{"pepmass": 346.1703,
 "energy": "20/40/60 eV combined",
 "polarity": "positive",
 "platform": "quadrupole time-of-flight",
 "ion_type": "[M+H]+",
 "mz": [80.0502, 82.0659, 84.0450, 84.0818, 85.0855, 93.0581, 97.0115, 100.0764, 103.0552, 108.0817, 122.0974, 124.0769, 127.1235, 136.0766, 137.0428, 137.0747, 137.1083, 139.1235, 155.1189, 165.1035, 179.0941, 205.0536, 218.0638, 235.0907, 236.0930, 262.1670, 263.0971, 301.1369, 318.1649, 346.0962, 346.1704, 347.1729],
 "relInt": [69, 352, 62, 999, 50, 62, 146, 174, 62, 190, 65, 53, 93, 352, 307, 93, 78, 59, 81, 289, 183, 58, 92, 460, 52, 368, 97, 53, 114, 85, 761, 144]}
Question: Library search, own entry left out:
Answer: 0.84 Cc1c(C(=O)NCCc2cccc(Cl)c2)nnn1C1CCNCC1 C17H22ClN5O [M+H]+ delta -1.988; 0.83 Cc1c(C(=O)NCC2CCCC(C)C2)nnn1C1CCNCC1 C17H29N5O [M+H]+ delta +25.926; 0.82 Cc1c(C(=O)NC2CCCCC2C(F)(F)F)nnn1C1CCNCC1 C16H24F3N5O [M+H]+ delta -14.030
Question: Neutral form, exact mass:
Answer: 345.1623
Question: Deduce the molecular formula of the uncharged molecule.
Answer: C17H23N5OS
Question: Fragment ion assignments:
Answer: 262.1670 C13H20N5O+; 84.0818 C5H10N+; 82.0659 C5H8N+
Question: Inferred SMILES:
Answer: Cc1c(C(=O)N2CCCC2c2cccs2)nnn1C1CCNCC1
